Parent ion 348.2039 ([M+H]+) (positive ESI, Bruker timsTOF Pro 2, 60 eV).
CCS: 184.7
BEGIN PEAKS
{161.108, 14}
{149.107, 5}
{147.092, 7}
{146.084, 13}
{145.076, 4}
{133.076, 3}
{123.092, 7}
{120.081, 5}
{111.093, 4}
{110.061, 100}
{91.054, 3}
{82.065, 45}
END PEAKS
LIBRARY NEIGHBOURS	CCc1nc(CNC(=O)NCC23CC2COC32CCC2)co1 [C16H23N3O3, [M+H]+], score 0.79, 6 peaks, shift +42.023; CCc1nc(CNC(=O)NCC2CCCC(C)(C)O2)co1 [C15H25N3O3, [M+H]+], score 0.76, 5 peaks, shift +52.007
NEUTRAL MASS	347.1957
CANDIDATE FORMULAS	C14H26FN5O4 (-0.7 ppm), C17H25N5O3 (+2.5 ppm), C12H26ClN9O (+5.0 ppm); 24 CHNOPSFCl formulas within 10 ppm
FORMULA	C17H25N5O3
SMILES	Cn1nc(C)c(C2C(CN3C(=O)NC(C)(C)C3=O)CC(=O)N2C)c1C
